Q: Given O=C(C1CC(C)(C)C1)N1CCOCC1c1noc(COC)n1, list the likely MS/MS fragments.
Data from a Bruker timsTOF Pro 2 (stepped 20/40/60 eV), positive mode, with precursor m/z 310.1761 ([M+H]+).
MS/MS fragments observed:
83.086 / 23
86.061 / 100
111.081 / 11
196.133 / 5
200.103 / 28
